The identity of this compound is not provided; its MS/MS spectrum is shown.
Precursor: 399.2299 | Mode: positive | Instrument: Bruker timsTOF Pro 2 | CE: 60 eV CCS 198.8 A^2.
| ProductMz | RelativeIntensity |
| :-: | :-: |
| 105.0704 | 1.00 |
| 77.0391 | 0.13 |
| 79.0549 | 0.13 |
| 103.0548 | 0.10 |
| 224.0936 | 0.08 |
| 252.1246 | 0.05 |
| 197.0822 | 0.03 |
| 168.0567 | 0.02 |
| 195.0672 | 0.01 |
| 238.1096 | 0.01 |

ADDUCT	[M+H]+
FORMULA	C24H26N6
GROUPS	tertiary amine, aniline nitrogen, benzene ring, pyrazole, pyrimidine
NAME	1-[(4-methylphenyl)methyl]-4-{1-phenyl-1H-pyrazolo[3,4-d]pyrimidin-4-yl}-1,4-diazepane
SMILES	C1CN(Cc2ccc(C)cc2)CCCN1c1ncnc2c1cnn2-c1ccccc1
